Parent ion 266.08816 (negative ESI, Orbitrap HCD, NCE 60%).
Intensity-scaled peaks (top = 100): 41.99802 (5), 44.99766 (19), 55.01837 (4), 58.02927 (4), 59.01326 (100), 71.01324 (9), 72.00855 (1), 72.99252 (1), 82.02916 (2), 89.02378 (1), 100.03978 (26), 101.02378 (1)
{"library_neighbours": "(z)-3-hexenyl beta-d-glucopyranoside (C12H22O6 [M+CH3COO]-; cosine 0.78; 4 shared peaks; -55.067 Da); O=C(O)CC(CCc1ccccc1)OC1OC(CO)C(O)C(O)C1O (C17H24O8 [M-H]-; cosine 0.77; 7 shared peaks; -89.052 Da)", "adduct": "[M+HCOO]-", "candidate_formulas": "C8H15NO6 (+0.1 ppm), C9H19NOS2 (-3.8 ppm)", "formula": "C8H15NO6", "fragments": "100.03978 C4H6NO2-; 71.01324 C3H3O2-; 59.01326 C2H3O2-; 58.02927 C2H4NO-; 55.01837 C3H3O-; 41.99802 CNO-", "class": "Organooxygen compounds", "np_class": "Carbohydrates > Aminosugars and aminoglycosides > Aminosugars", "smiles": "C(C=O)(NC(C)=O)C(O)C(O)C(O)CO", "reported_from": "Phaseolus vulgaris, Homo sapiens"}
